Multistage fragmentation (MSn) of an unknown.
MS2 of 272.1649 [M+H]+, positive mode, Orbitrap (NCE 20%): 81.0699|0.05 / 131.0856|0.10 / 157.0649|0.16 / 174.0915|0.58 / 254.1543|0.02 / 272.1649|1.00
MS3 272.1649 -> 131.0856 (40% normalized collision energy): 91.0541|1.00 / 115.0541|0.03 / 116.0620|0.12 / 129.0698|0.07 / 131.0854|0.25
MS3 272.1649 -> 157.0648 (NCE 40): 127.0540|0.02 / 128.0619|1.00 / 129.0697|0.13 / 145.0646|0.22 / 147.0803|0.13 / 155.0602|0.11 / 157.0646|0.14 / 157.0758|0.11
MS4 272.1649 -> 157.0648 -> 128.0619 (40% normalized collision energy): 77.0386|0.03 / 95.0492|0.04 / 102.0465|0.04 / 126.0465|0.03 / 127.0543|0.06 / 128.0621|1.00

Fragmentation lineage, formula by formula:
C17H22NO2+ -(C7H11NO2)-> C10H11+
C17H22NO2+ -(C6H13NO)-> C11H9O+ -(CHO)-> C10H8+
Question: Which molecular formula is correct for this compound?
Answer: C17H21NO2
Question: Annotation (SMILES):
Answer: O=C(NC1CCC(O)CC1)c1ccc2c(c1)CCC=C2
